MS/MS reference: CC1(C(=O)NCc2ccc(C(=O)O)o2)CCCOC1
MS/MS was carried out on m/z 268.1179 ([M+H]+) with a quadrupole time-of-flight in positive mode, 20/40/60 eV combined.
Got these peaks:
79.018 0.16 C5H3O+; 97.029 0.11 C5H5O2+; 99.081 1.00 C6H11O+; 109.029 0.04 C6H5O2+; 125.024 0.81 C6H5O3+; 127.076 0.06 C7H11O2+; 250.108 0.08 C13H16NO4+; 268.119 0.17 C13H18NO5+
